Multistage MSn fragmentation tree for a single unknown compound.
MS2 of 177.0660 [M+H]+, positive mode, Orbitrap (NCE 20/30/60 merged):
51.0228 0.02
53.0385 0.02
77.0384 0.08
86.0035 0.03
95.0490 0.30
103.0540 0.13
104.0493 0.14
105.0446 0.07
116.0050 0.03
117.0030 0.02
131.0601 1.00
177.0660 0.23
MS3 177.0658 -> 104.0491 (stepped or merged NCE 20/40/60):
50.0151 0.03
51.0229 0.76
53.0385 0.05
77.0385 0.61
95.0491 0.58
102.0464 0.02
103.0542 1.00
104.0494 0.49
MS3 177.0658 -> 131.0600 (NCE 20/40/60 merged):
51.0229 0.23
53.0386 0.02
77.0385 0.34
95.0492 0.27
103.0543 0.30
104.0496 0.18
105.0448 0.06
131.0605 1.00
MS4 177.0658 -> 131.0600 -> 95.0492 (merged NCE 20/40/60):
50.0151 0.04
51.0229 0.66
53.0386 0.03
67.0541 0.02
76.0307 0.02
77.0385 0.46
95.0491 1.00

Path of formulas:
C9H9N2O2+ -(CH2O2)-> C8H7N2+
What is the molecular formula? C9H8N2O2. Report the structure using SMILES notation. C(=O)(O)Cn1ncc2ccccc21.
